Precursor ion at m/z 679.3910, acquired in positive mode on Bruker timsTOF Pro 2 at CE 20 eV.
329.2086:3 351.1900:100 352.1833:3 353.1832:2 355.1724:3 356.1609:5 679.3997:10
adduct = [2M+Na]+
neutral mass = 328.2012
formula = C17H24N6O
